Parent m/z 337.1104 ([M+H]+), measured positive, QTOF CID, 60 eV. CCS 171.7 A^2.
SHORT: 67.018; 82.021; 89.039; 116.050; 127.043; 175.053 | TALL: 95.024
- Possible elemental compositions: C10H15ClF2N8O (+1.7 ppm), C18H13FN4O2 (+2.6 ppm), C18H21FOS2 (+4.0 ppm), C17H17FO6 (+6.6 ppm), C7H19ClF2N8OS (-8.3 ppm); 84 CHNOPSFCl formulas within 10 ppm
- Which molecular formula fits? C18H13FN4O2
- Compute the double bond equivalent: 14
- Which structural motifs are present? amide; nitrile; benzene ring; pyrazole; aryl fluoride
- Structure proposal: N#Cc1cccc(COc2ccc(NC(=O)c3cc[nH]n3)cc2F)c1
- State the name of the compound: N-{4-[(3-cyanophenyl)methoxy]-3-fluorophenyl}-1H-pyrazole-3-carboxamide
